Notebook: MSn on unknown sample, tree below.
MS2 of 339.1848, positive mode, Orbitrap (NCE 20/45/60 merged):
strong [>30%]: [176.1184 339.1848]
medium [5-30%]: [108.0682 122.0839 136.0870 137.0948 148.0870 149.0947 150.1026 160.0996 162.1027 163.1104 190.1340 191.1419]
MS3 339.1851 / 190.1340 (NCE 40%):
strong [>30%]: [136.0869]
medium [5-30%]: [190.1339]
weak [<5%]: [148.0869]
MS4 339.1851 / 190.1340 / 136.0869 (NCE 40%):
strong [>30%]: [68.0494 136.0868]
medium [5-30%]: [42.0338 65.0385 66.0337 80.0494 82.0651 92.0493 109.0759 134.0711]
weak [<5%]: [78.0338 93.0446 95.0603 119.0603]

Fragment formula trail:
C16H27N4O2S+, minus C5H11NO2S gives C11H16N3+, minus C4H6 gives C7H10N3+
ADDUCT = [M+H]+
FORMULA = C16H26N4O2S
SMILES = Cc1ncnc(N2CCC(S(=O)(=O)N3CCCCC3)CC2)c1C
